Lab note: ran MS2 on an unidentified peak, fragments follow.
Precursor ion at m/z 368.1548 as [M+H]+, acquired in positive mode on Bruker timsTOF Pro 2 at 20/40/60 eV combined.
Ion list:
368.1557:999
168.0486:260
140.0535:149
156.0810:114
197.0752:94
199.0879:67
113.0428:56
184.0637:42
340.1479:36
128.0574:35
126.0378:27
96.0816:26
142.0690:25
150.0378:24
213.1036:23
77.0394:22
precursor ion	C19H22N5OS+
fragments	197.0752 C9H13N2OS+, 168.0486 C8H10NOS+, 140.0535 C7H10NS+
diagnostic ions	77.0394 = phenyl
formula	C19H21N5OS
rdbe	12
smiles	CC(C)(C)c1ncsc1C(=O)N1CCc2c(nnn2-c2ccccc2)C1
